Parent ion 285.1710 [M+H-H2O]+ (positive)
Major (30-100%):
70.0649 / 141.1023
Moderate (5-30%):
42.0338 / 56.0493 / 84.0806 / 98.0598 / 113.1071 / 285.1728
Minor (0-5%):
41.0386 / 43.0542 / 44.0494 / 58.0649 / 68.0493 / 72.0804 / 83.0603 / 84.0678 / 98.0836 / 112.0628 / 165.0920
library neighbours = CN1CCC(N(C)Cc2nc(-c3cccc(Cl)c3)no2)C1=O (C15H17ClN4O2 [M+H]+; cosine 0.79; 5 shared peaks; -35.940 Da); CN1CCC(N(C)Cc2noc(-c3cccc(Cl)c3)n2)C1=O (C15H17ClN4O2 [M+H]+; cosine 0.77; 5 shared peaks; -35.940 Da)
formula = C16H22N4O2
groups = tertiary amine, pyridine, piperidine
smiles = C1CCC(COc2cccc(C)n2)CN1Cc1noc(C)n1
instrument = Orbitrap ID-X, MSn scans merged into one pseudo-MS2
collision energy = stepped or merged NCE 20/30/40/60
